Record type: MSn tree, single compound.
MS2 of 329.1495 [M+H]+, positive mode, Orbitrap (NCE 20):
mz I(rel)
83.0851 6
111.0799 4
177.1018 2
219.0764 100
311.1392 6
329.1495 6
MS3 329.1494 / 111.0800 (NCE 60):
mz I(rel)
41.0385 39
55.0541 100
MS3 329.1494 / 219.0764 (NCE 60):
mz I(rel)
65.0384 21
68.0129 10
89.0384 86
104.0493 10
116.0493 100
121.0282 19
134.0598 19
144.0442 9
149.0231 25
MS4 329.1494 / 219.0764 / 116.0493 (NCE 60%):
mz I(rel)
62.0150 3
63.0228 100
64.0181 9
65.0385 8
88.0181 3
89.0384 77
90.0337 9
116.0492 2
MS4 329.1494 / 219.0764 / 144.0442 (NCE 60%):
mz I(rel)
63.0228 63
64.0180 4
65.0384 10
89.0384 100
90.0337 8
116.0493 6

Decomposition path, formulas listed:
C18H21N2O4+, minus C11H10N2O3 gives C7H11O+
C18H21N2O4+, minus C7H10O gives C11H11N2O3+, minus C3H5NO3 gives C8H6N+
C18H21N2O4+, minus C7H10O gives C11H11N2O3+, minus C2H5NO2 gives C9H6NO+
FORMULA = C18H20N2O4
SMILES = O=C(CC1CCCC1)NCc1cc(-c2ccc3c(c2)OCO3)on1
